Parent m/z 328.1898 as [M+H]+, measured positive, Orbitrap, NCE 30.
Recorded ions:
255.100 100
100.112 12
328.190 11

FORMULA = C15H26ClN5O
PRECURSOR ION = C15H27ClN5O+
NEUTRAL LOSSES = C4H11N (diethylamine) to 255.100
RDBE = 5
GROUPS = tertiary amine, piperazine, aryl chloride
SMILES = C(CN(CC)CC)n1ncc(N2CCN(C)CC2)c(Cl)c1=O
